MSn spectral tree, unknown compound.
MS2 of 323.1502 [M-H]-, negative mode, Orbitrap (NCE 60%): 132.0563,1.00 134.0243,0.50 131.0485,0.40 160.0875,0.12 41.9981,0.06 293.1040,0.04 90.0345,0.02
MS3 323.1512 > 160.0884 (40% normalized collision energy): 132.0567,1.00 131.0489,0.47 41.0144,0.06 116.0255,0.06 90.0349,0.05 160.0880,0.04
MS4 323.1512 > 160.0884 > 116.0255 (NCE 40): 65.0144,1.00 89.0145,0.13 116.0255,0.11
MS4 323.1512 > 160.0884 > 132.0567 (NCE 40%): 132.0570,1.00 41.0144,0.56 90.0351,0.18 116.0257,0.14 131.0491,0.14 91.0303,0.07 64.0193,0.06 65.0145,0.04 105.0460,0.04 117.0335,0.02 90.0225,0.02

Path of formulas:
C18H19N4O2- -(C9H9NO2)-> C9H10N3- -(C3H8)-> C6H2N3-
C18H19N4O2- -(C9H9NO2)-> C9H10N3- -(C2H4)-> C7H6N3-
1. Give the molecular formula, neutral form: C18H20N4O2
2. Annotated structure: CCOc1cccc(NC(=O)c2cc3cnn(CC)c3nc2C)c1
